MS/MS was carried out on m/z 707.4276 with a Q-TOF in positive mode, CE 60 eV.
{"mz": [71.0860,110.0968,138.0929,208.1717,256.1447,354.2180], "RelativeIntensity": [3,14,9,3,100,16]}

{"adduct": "[2M+H]+", "neutral_mass": "353.2103", "formula": "C21H27N3O2", "smiles": "CCC(CC)C(=O)N1CC2CCCC2(c2nc(-c3ccccc3)no2)C1"}
